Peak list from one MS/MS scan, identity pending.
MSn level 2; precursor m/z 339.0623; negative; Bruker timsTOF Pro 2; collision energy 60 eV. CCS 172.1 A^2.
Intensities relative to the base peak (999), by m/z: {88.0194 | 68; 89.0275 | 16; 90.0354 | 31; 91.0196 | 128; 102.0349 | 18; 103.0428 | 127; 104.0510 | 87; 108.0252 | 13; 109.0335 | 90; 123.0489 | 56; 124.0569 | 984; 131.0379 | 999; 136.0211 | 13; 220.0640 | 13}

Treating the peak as [M-H]- leaves a neutral of 339.0623 + 1.0073 = 340.0696 Da.
Formula: C15H14F2N2O3S, +0.8 ppm, RDBE 9 (one of 115 candidates at 10 ppm).
Given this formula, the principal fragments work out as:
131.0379 C8H5NO-, loss of C7H8F2NO2S
124.0569 C7H7FN-, loss of C8H6FNO3S
104.0510 C7H6N-, loss of C8H7F2NO3S
103.0428 C7H5N-, loss of C8H8F2NO3S
88.0194 C6H2N-, loss of C9H11F2NO3S
Fragment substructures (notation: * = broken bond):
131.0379 *c1ccc(*)c(NC(C)=O)c1
124.0569 *Nc1cc(C)ccc1F
104.0510 *Nc1cc(C)ccc1*
103.0428 *Nc1cc(C)ccc1*
The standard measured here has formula C15H14F2N2O3S and structure c1(F)ccc(C)cc1NS(=O)(=O)c1ccc(F)c(NC(C)=O)c1.
